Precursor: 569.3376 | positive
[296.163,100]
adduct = [2M+Na]+
formula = C17H23NO2
fragments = 296.163 C17H23NNaO2+
instrument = Bruker timsTOF Pro 2
collision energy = 20/40/60 eV combined
ccs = 236.9
